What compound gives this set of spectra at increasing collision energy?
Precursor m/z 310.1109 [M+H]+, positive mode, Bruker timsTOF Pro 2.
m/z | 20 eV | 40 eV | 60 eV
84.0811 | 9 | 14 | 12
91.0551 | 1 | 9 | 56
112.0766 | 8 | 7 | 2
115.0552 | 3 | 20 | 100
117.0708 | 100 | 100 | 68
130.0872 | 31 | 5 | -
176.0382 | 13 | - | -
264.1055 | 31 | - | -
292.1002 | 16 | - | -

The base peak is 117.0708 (C9H9+) when the collision energy is low and 115.0552 (C9H7+) when it is high.
FRAGMENTS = 292.1002 C15H18NO3S+, 264.1055 C14H18NO2S+, 176.0382 C6H10NO3S+, 130.0872 C6H12NO2+, 117.0708 C9H9+, 115.0552 C9H7+, 91.0551 C7H7+, 84.0811 C5H10N+
FORMULA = C15H19NO4S
SMILES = O=C(O)C1CCCN(S(=O)(=O)C2Cc3ccccc3C2)C1
